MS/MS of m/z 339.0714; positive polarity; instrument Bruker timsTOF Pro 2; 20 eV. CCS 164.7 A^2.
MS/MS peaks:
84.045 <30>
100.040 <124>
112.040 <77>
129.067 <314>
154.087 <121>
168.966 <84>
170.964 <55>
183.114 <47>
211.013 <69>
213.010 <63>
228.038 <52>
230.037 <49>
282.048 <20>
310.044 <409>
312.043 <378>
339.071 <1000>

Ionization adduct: [M+H]+. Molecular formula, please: C15H19BrN2O2. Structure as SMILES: CC(C)(CNC(=O)C1CNC(=O)C1)c1cccc(Br)c1. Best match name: N-[2-(3-bromophenyl)-2-methylpropyl]-5-oxopyrrolidine-3-carboxamide.
